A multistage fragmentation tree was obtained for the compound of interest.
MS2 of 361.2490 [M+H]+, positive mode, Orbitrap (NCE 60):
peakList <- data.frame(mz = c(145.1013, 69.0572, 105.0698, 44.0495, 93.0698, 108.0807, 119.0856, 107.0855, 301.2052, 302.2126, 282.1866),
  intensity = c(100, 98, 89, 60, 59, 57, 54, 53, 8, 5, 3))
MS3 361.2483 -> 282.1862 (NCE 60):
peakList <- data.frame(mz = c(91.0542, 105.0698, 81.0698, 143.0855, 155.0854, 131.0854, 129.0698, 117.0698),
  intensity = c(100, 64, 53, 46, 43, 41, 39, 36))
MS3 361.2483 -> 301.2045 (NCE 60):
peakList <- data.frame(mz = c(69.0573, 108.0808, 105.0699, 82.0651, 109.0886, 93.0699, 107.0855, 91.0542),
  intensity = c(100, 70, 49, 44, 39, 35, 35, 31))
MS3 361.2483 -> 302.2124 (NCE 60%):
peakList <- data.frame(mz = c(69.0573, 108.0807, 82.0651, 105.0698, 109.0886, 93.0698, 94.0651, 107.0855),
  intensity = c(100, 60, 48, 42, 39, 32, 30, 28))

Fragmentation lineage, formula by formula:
C21H33N2O3+ -(C2H9NO2)-> C19H24NO+
C21H33N2O3+ -(C2H6NO)-> C19H27NO2+
C21H33N2O3+ -(C2H5NO)-> C19H28NO2+
1. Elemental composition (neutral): C21H32N2O3
2. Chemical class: Androstane steroids
3. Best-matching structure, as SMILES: C1(=NOCCN)CCC2(C)C(C1)C(=O)CC1C3CCC(=O)C3(C)CCC12
4. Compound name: Istaroxime
